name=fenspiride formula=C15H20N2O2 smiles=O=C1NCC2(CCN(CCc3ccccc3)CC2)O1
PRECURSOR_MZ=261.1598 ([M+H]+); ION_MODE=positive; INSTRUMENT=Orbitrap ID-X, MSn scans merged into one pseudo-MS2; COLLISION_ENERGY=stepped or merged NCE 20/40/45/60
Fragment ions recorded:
mz	Intensity	assignment
51.0229	26.1	C4H3+
53.0386	2.7	C4H5+
77.0385	14.1	C6H5+
79.0541	20.8	C6H7+
95.0491	29.5	C6H7O+
96.0806	8.5	C6H10N+
103.0542	29.1	C8H7+
105.0697	100.0	C8H9+
169.0971	8.0	C8H13N2O2+
200.1434	2.4	C14H18N+
261.1597	32.5	C15H21N2O2+
